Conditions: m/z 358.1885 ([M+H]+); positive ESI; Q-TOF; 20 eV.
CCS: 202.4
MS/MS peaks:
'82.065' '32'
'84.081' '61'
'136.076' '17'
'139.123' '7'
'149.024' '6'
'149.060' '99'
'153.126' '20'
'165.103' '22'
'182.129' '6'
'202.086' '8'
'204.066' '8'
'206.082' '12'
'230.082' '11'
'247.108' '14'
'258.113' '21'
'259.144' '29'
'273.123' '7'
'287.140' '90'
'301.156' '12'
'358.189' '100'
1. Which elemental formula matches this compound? C18H23N5O3
2. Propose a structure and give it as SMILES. Cc1c(C(=O)NC(C)c2ccc3c(c2)OCO3)nnn1C1CCNCC1
